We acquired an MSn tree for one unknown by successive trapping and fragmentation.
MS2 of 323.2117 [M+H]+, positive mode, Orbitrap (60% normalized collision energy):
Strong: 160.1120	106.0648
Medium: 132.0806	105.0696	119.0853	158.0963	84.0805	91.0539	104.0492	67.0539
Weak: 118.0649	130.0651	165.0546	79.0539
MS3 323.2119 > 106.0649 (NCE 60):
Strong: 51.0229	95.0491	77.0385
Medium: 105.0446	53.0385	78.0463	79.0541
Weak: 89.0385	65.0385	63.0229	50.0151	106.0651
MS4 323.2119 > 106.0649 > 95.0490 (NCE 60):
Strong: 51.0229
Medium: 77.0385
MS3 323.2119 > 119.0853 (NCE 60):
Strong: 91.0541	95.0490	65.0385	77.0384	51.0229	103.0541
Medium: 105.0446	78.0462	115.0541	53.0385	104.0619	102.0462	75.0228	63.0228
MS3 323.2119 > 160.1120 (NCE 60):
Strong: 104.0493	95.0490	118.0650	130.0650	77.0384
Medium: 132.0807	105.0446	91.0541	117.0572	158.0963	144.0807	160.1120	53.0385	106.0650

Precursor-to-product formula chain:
C21H27N2O+ -(C14H19NO)-> C7H8N+
C21H27N2O+ -(C12H16N2O)-> C9H11+
C21H27N2O+ -(C10H13NO)-> C11H14N+
Which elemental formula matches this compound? C21H26N2O. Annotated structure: C(=O)(CCc1ccccc1C)NCC1CCCN1c1ccccc1.
